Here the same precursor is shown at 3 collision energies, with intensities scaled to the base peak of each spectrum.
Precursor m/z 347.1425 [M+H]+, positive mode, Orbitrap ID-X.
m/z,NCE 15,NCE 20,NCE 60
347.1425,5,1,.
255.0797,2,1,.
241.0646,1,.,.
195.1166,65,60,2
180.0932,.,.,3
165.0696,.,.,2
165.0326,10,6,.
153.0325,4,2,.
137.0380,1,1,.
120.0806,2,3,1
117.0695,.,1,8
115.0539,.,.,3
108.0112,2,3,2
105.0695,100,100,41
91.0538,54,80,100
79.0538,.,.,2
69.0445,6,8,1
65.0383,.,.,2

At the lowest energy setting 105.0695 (C8H9+) is the base peak; at the highest, 91.0538 (C7H7+) is.
fragments: 165.0326 C4H9N2O3S+, 105.0695 C8H9+, 91.0538 C7H7+
formula: C18H22N2O3S
smiles: c1ccccc1CN(CC(=O)NCc1ccc(C)cc1)S(C)(=O)=O
